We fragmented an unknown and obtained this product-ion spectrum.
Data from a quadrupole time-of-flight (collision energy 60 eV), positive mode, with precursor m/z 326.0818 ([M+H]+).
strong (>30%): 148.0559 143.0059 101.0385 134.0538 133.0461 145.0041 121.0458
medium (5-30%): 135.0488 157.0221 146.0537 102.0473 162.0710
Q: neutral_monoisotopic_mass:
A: 325.0742
Q: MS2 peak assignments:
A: 157.0221 C8H7ClF+, 148.0559 C9H7FN+, 143.0059 C7H5ClF+, 135.0488 C8H6FN+, 134.0538 C9H7F+, 133.0461 C9H6F+, 121.0458 C8H6F+, 101.0385 C8H5+
Q: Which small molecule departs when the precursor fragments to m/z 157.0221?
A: C5H7N5O2
Q: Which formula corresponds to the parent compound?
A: C13H13ClFN5O2
Q: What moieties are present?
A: amide; benzene ring; morpholine; aryl fluoride; aryl chloride
Q: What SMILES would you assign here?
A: O=C(Cn1cnnn1)N1CCOC(c2ccc(F)c(Cl)c2)C1
